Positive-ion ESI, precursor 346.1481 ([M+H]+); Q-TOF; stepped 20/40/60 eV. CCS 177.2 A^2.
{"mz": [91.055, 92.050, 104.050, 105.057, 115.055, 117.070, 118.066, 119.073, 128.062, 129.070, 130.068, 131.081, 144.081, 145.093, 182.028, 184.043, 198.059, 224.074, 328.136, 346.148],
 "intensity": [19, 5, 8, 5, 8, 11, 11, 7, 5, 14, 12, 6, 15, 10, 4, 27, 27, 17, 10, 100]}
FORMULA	C19H23NO3S
SMILES	CS(=O)(=O)c1ccccc1N1CCC(c2ccccc2)C(CO)C1
